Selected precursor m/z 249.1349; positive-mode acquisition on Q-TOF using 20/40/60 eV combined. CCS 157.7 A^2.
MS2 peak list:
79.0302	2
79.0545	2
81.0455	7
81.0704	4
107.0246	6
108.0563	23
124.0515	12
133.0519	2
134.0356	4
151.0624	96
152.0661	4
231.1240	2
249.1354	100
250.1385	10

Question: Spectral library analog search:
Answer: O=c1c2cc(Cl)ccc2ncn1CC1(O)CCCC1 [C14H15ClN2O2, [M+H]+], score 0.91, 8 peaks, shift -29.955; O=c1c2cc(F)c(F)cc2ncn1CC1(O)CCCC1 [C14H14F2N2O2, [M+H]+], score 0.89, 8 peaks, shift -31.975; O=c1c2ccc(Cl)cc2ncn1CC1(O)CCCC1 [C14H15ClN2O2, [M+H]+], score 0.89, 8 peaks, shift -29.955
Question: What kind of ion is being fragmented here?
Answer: [M+H]+
Question: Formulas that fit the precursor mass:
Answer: C12H16N4O2 (+1.2 ppm), C7H16F4N4O (+6.4 ppm), C11H20O6 (+6.6 ppm); 8 CHNOPSFCl formulas within 10 ppm
Question: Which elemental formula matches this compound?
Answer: C12H16N4O2
Question: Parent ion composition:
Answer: C12H17N4O2+
Question: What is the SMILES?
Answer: Cn1ncc2c(=O)n(CC3(O)CCCC3)cnc21
